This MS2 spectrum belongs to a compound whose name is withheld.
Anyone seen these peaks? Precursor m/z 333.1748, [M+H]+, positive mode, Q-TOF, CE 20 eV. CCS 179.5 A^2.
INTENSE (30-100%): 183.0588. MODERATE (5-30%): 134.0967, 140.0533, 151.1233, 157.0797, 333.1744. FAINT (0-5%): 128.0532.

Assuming [M+H]+, subtracting the adduct gives 333.1748 - 1.0073 = 332.1675 Da for the neutral.
We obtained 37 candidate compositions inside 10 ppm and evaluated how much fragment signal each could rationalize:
C17H24N4OS +1.3 ppm, 100%
C14H25FN4O2S -2.1 ppm, 100%
C15H29N2O2PS -3.6 ppm, 100%
C16H29ClN2OS -4.2 ppm, 100%
C14H28N4OS2 -8.8 ppm, 100%
Fragment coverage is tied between C17H24N4OS and C14H28N4OS2; the assignment is C17H24N4OS (+1.3 ppm, RDBE 8).
Which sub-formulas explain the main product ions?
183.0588 C8H11N2OS+, loss of C9H14N2
157.0797 C7H13N2S+, loss of C10H12N2O
151.1233 C9H15N2+, loss of C8H10N2OS
140.0533 C7H10NS+, loss of C10H15N3O
134.0967 C9H12N+, loss of C8H13N3OS
Fragment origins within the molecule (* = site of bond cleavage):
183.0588 *C(=O)NCC(C)c1nc(C)cs1
157.0797 *NCC(C)c1nc(C)cs1
151.1233 *NCc1cccc(N(C)C)c1
140.0533 *CC(C)c1nc(C)cs1
What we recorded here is 1-{[3-(dimethylamino)phenyl]methyl}-3-[2-(4-methyl-1,3-thiazol-2-yl)propyl]urea, with formula C17H24N4OS and SMILES Cc1csc(C(C)CNC(=O)NCc2cccc(N(C)C)c2)n1.
